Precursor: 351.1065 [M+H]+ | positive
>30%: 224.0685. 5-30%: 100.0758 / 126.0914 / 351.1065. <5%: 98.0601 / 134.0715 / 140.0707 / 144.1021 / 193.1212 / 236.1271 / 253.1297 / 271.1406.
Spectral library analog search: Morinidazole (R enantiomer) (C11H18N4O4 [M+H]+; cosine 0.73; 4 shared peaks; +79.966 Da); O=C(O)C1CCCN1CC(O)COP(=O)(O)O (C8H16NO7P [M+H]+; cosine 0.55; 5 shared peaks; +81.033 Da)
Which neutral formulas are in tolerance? C11H19N4O7P (+0.3 ppm), C14H24ClN2O2PS (+2.2 ppm), C11H14ClF3N8 (+2.9 ppm); 56 CHNOPSFCl formulas within 5 ppm
Which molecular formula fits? C11H19N4O7P
Fragmentation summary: 224.0685 C7H15NO5P+, 126.0914 C7H12NO+, 100.0758 C5H10NO+
Ring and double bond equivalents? 5
Name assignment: Dextrorotation nimorazole phosphate ester
Deduced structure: Cc1ncc([N+](=O)[O-])n1CC(CN1CCOCC1)OP(=O)(O)O
Which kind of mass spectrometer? Orbitrap ID-X
Collision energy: NCE 20%
